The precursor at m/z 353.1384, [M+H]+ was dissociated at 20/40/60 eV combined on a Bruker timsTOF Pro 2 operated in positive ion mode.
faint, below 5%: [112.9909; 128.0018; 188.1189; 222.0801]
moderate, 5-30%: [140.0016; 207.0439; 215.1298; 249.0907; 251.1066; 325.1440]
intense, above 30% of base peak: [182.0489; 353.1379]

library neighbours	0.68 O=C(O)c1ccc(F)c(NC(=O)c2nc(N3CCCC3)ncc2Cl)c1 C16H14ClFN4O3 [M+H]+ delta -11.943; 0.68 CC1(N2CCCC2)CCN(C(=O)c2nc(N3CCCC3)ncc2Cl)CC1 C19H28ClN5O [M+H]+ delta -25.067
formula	C16H21ClN4O3
fragments	249.0907 C12H14ClN4+; 182.0489 C8H9ClN3+; 140.0016 C5H3ClN3+
smiles	CC(CN(C(=O)c1nc(N2CCCC2)ncc1Cl)C1CC1)C(=O)O
